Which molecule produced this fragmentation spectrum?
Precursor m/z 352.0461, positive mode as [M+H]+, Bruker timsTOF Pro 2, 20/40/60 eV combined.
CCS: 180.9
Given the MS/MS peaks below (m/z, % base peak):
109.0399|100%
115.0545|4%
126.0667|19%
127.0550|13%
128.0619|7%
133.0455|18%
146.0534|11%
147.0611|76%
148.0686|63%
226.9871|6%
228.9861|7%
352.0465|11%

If [M+H]+ is correct, the neutral compound is 352.0461 - 1.0073 = 351.0388 Da.
Elemental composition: C15H15BrFN3O, +1.6 ppm, RDBE 9.
The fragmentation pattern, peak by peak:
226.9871 C10H9BrF+, loss of C5H7N3O
148.0686 C10H9F+, loss of C5H7BrN3O
147.0611 C10H8F+, loss of C5H8BrN3O
146.0534 C10H7F+, loss of C5H9BrN3O
133.0455 C9H6F+, loss of C6H10BrN3O
126.0667 C5H8N3O+, loss of C10H8BrF
109.0399 C5H5N2O+, loss of C10H11BrFN
Formula C15H15BrFN3O - structure Cc1cc(C(=O)NC2CC(c3ccc(F)c(Br)c3)C2)[nH]n1.
